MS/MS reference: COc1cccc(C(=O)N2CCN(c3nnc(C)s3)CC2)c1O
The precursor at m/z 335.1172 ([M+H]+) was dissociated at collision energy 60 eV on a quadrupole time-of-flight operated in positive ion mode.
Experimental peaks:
intense (above 30% of base peak): 77.039; 108.021; 136.016; 142.043; 151.039
moderate (5-30%): 80.026; 93.034; 99.002; 123.044; 129.049; 168.059; 185.086
